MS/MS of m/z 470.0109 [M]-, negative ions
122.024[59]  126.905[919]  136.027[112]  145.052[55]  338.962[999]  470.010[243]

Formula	C19H13IN5O2+
Precursor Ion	C19H13IN5O2-
Smiles	O=[N+]([O-])c1ccc(-[n+]2nc(-c3ccccc3)nn2-c2ccc(I)cc2)cc1
Name	Iodonitrotetrazolium
Instrument	Orbitrap ID-X
Collision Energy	NCE 20/30/60 merged
